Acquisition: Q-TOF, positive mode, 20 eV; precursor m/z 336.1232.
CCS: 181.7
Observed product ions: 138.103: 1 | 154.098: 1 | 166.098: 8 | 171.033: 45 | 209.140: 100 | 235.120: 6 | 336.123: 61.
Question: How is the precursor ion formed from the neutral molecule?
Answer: [M+H]+
Question: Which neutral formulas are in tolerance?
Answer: C12H18F5NO4 (+1.0 ppm), C7H20Cl2FN9O (+2.2 ppm), C15H18ClN5O2 (+3.0 ppm), C12H18FN3O7 (+9.1 ppm), C8H23FN5O4PS (-9.9 ppm); 69 CHNOPSFCl formulas within 10 ppm
Question: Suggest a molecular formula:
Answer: C15H18ClN5O2
Question: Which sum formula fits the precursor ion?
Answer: C15H19ClN5O2+
Question: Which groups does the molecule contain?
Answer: amide; morpholine; pyrimidine; aryl chloride
Question: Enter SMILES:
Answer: CN(C)c1nccc(C2CN(C(=O)c3cc(Cl)c[nH]3)CCO2)n1
